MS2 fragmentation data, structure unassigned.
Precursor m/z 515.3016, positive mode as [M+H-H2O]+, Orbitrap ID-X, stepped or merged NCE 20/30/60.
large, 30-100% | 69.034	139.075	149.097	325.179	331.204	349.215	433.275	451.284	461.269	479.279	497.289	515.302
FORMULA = C30H44O8
SMILES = CC(CC(=O)CC(C)C1CC(=O)C2(C)C3=C(C(=O)C(O)C12C)C1(C)CCC(O)C(C)(C)C1CC3O)C(=O)O
NAME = Ganoderic Acid G
REPORTED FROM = Ganoderma lucidum
